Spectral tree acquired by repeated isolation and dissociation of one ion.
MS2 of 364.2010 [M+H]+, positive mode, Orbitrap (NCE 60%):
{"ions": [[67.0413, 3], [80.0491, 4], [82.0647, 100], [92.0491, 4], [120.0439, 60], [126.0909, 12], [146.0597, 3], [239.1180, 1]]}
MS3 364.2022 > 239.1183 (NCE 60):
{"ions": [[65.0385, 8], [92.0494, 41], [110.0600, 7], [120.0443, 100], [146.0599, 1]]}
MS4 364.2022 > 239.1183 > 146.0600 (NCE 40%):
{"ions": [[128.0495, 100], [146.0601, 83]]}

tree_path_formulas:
C22H26N3O2+ -(C7H11NO)-> C15H15N2O+ -(C6H7N)-> C9H8NO+
1. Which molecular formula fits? C22H25N3O2
2. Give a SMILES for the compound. O=C(CCC1CCNC1)Nc1ccc(C(=O)N2CCc3ccccc32)cc1
